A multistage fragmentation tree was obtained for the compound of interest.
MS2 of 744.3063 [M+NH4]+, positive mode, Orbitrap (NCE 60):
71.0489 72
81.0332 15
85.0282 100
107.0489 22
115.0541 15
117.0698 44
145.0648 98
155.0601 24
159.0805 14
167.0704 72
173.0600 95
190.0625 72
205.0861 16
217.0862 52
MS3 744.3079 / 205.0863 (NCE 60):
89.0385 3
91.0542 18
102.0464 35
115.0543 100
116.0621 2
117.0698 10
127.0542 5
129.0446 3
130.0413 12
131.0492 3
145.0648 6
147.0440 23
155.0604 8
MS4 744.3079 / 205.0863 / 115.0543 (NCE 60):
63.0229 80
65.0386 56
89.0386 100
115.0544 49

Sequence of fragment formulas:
C34H50NO17+, minus C22H37NO14 gives C12H13O3+, minus C3H6O3 gives C9H7+
1. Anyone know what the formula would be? C34H46O17
2. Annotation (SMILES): COc1cc(C2OCC3C(c4cc(OC)c(OC5OC(CO)C(O)C(O)C5OC5OC(C)C(O)C(O)C5O)c(OC)c4)OCC23)cc(OC)c1O
